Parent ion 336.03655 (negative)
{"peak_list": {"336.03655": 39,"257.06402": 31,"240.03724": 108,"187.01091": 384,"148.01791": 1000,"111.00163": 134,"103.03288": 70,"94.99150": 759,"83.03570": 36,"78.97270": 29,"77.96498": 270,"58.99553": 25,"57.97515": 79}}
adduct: [M-H]-
formula: C8H15N7O2S3
fragments: 257.06402 C8H13N6S2-; 240.03724 C8H10N5S2-; 187.01091 C5H7N4S2-; 148.01791 C3H6N3O2S-; 111.00163 C4H3N2S-; 103.03288 C3H7N2S-; 77.96498 NO2S-
name: famotidine
smiles: s1cc(CSCCC(N)=NS(N)(=O)=O)nc1N=C(N)N
instrument: Orbitrap ID-X
collision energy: stepped or merged NCE 15/20/60
